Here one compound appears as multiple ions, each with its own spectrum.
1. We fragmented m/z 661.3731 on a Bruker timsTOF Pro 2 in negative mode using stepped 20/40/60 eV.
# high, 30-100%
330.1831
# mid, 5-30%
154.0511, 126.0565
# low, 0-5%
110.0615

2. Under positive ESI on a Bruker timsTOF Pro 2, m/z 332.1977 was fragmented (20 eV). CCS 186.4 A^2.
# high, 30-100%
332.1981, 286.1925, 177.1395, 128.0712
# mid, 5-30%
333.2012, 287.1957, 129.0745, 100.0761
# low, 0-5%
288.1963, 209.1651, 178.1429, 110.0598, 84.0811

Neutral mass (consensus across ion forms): 331.1902 from 661.3731 as [2M-H]-; 331.1904 from 332.1977 as [M+H]+
Which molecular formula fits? C18H25N3O3. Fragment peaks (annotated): from the [2M-H]- precursor, 330.1831 C18H24N3O3-; 154.0511 C7H8NO3-; 126.0565 C6H8NO2-; 110.0615 C6H8NO-. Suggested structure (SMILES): Cc1cccc(N2CCN(C(=O)CN3CCCC3C(=O)O)CC2)c1.
